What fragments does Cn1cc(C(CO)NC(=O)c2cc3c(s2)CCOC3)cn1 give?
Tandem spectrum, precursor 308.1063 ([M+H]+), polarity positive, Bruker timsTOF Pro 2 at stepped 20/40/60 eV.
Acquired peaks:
over 30%:
125.072 [C6H9N2O+] 308.107 [C14H18N3O3S+]
5 to 30%:
95.061 [C5H7N2+] 96.069 [C5H8N2+] 97.077 [C5H9N2+] 109.011 [C6H5S+] 137.006 [C7H5OS+] 167.017 [C8H7O2S+] 184.043 [C8H10NO2S+]
up to 5%:
83.061 [C4H7N2+] 107.061 [C6H7N2+] 111.027 [C6H7S+]
CCS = 180.7
